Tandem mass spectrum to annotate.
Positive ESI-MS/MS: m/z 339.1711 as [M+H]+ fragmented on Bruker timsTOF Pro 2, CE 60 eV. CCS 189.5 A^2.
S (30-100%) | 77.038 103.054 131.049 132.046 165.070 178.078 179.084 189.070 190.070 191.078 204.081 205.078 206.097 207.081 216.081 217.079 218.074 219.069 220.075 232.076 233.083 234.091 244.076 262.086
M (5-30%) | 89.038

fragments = 234.091 C16H12NO+; 233.083 C16H11NO+; 232.076 C16H10NO+; 220.075 C15H10NO+; 219.069 C15H9NO+; 216.081 C16H10N+; 206.097 C15H12N+; 204.081 C15H10N+
diagnostic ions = 77.038 = phenyl
formula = C20H22N2O3
rdbe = 11
groups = amide, methoxy, tertiary amine, benzene ring, furan
smiles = COCc1cccc(NC(=O)c2oc3ccccc3c2CN(C)C)c1
